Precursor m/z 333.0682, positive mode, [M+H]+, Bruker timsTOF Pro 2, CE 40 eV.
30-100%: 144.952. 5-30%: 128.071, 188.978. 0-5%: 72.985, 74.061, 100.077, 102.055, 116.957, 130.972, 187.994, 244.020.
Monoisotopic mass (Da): 332.0598. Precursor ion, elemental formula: C13H18ClN2O4S+. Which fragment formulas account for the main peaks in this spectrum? 188.978 C7H6ClO2S+; 144.952 C5H2ClOS+; 128.071 C6H10NO2+. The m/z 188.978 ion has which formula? C7H6ClO2S+. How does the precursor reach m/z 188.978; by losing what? C6H12N2O2. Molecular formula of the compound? C13H17ClN2O4S. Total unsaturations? 6. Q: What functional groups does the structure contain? carboxylic acid, amide, tertiary amine, morpholine, thiophene, aryl chloride. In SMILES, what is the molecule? CN(CC(=O)O)CC1CN(C(=O)c2ccc(Cl)s2)CCO1.
